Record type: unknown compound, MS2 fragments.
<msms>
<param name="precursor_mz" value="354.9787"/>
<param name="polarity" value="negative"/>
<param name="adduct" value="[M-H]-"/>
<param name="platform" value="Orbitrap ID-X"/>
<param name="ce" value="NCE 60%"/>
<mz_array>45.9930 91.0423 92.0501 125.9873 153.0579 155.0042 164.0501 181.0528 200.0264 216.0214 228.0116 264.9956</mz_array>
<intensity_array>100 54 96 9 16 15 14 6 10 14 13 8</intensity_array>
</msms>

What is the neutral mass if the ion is [M-H]-? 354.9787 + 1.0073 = 355.9860 Da.
Only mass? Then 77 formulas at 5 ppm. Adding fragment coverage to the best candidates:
C14H10ClFN2O2S2 +1.0 ppm, 100%
C13H10FN2O3PS2 +1.5 ppm, 100%
C10H11F2N2O4PS2 -1.7 ppm, 96%
C12H9N2O7PS -2.3 ppm, 100%
C13H9ClN2O6S -2.8 ppm, 100%
The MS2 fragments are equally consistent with C13H9ClN2O6S and with C12H9N2O7PS; C13H9ClN2O6S is the formula (-2.8 ppm, RDBE 10).
Product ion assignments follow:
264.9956 C12H8ClNO2S-, loss of CNO4
228.0116 C12H6NO2S-, loss of CH2ClNO4
92.0501 C6H6N-, loss of C7H2ClNO6S
91.0423 C6H5N-, loss of C7H3ClNO6S
45.9930 NO2-, loss of C13H8ClNO4S
Substructures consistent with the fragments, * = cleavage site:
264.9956 *c1cc(S(=O)(=O)Nc2ccccc2*)ccc1Cl
92.0501 *Nc1ccccc1*
91.0423 *Nc1ccccc1*
Formula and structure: C13H9ClN2O6S; O=C(O)c1ccccc1NS(=O)(=O)c1ccc(Cl)c([N+](=O)[O-])c1
So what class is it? Benzenoids > Benzene and substituted derivatives > Sulfanilides
